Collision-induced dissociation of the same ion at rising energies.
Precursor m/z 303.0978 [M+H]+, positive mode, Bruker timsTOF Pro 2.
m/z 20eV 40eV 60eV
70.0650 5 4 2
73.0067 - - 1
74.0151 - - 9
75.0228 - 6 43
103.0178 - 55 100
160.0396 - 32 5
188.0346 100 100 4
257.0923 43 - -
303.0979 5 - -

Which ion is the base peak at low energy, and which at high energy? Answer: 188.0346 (C10H6NO3+) and 103.0178 (C7H3O+), respectively.
1. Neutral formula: C15H14N2O5
2. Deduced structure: CN1C(=O)c2ccc(C(=O)N3CCCC3C(=O)O)cc2C1=O
3. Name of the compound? (2S)-1-(2-methyl-1,3-dioxo-2,3-dihydro-1H-isoindole-5-carbonyl)pyrrolidine-2-carboxylic acid
